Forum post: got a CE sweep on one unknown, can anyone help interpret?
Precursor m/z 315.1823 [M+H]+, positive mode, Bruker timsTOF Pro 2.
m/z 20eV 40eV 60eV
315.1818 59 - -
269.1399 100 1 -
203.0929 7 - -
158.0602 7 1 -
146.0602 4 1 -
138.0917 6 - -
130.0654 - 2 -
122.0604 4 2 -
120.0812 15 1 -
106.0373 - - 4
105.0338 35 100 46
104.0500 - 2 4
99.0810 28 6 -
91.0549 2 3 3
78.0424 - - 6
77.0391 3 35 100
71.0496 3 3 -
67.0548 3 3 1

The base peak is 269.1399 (C15H17N4O+) when the collision energy is low and 77.0391 (C6H5+) when it is high.
What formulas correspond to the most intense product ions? 269.1399 C15H17N4O+; 105.0338 C7H5O+; 99.0810 C6H11O+; 77.0391 C6H5+. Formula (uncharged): C17H22N4O2. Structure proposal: CCOC(Cn1cc(CNC(=O)c2ccccc2)nn1)C1CC1.
